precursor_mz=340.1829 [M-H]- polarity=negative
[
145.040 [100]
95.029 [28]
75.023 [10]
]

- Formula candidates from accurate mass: C13H32N3O3PS (-0.1 ppm), C20H24FN3O (-0.5 ppm), C12H28FN5O3S (+1.4 ppm), C15H24F5N3 (+3.3 ppm); 15 CHNOPSFCl formulas within 5 ppm
- Elemental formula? C20H24FN3O
- Identify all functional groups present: lactam, tertiary amine, aniline nitrogen, benzene ring, aryl fluoride
- Please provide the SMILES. CCN(CC)CCN1C(=O)c2ccccc2NC1c1cccc(F)c1
- Which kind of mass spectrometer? Orbitrap ID-X
- Energy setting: NCE 60
